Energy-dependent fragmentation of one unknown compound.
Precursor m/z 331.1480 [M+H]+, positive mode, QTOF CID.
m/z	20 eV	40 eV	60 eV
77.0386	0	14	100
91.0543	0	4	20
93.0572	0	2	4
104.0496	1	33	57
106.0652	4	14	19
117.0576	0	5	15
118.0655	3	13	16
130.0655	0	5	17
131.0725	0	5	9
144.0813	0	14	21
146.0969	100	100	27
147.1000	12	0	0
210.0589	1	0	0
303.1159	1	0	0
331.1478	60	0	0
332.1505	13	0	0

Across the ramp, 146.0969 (C10H12N+) is the base peak at the low end and 77.0386 (C6H5+) at the high end.
Fragment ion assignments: 146.0969 C10H12N+, 144.0813 C10H10N+, 130.0655 C9H8N+, 118.0655 C8H8N+, 117.0576 C8H7N+, 106.0652 C7H8N+, 104.0496 C7H6N+, 91.0543 C7H7+
From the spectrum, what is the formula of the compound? C18H22N2O2S
Structure, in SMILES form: CCS(=O)(=O)c1ccc(NC2CCN(c3ccccc3)C2)cc1
